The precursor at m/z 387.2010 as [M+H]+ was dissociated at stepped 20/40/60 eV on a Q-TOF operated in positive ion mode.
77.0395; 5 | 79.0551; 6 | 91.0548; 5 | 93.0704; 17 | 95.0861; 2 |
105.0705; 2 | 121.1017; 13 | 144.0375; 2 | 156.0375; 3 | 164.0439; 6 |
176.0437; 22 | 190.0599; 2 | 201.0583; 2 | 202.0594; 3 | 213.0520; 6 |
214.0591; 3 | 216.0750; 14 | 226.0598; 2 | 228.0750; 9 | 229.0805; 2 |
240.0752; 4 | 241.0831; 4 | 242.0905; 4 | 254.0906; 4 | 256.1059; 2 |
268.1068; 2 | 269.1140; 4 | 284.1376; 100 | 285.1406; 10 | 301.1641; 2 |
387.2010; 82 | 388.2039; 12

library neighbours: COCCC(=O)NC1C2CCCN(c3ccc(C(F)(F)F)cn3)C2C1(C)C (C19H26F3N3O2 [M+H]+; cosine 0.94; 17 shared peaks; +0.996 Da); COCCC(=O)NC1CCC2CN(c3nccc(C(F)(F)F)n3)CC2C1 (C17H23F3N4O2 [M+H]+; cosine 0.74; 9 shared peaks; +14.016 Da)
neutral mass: 386.1930
formula: C18H25F3N4O2
precursor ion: C18H26F3N4O2+
fragments: 284.1376 C14H17F3N3+; 216.0750 C9H9F3N3+; 176.0437 C6H5F3N3+; 121.1017 C9H13+; 93.0704 C7H9+
name: N-{8,8-dimethyl-2-[4-(trifluoromethyl)pyrimidin-2-yl]-2-azabicyclo[4.2.0]octan-7-yl}-3-methoxypropanamide
smiles: COCCC(=O)NC1C2CCCN(c3nccc(C(F)(F)F)n3)C2C1(C)C
